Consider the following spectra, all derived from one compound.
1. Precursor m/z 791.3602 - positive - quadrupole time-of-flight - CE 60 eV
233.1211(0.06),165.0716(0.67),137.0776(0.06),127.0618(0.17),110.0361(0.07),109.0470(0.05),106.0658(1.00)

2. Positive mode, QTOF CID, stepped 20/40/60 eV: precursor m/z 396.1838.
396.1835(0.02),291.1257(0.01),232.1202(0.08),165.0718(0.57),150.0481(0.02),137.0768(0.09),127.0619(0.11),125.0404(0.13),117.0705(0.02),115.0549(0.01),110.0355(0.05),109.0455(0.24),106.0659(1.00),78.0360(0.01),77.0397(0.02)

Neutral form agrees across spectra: 395.1765 from 791.3602 as [2M+H]+, 395.1765 from 396.1838 as [M+H]+.
1. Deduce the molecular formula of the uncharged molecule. C21H22FN5O2
2. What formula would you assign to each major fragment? from the [2M+H]+ precursor, 127.0618 C4H7N4O+
3. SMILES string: O=C(Nc1ccn(CCc2ccncc2)n1)NC1CCCOc2cc(F)ccc21
